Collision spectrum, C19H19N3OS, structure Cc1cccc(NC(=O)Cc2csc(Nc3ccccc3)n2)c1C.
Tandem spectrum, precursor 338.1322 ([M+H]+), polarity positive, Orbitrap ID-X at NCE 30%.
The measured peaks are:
over 30% | 189.048
5 to 30% | 148.075 / 217.043 / 320.122 / 338.132
up to 5% | 122.096 / 191.064
